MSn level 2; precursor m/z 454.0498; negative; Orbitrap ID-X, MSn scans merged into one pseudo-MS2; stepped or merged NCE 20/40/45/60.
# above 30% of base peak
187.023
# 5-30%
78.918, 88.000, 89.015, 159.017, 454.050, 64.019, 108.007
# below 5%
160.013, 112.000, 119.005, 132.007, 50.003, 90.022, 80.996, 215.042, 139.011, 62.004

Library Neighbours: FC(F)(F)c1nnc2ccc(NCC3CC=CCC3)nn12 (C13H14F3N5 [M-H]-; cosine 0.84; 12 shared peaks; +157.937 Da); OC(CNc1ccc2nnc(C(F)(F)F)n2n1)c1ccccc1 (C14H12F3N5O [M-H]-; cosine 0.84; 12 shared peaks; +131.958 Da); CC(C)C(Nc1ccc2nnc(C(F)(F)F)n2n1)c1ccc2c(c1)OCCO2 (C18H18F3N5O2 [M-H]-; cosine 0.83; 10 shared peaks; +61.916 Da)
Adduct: [M-H]-
Formula: C18H17BrF3N5O
Smiles: FC(F)(F)c1nnc2ccc(NCC3(c4cccc(Br)c4)CCOCC3)nn12
